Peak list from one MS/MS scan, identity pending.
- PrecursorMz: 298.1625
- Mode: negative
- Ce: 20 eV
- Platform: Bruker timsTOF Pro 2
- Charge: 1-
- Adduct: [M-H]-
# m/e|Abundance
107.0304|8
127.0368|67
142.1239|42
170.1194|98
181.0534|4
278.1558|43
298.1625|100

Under [M-H]-, neutral M equals 298.1625 + 1.0073 = 299.1698 Da.
Even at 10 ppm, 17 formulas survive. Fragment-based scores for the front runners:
C16H23F2NO2 +0.3 ppm, 99%
C9H23F2N7S -2.0 ppm, 54%
C11H21N7O3 -2.7 ppm, 79%
C11H26FN3O3S +6.3 ppm, 71%
m/z 278.1558 cannot arise from C11H21N7O3, but from C16H23F2NO2 it is readily C16H21FNO2-.
The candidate C16H23F2NO2 wins on explained fragment intensity; error +0.3 ppm, RDBE 5.
Consistent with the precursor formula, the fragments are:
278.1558 C16H21FNO2-, loss of hydrogen fluoride (FH)
170.1194 C9H16NO2-, loss of C7H6F2
142.1239 C8H16NO-, loss of C8H6F2O
127.0368 C7H5F2-, loss of C9H17NO2
107.0304 C7H4F-, loss of C9H18FNO2
Rough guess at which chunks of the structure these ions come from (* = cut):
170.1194 *C(=O)NCC(CC)(CC)CCO
142.1239 *NCC(CC)(CC)CCO
127.0368 *c1cc(C)c(F)cc1F
The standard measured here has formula C16H23F2NO2 and structure c1(F)cc(F)c(C(=O)NCC(CC)(CC)CCO)cc1C.
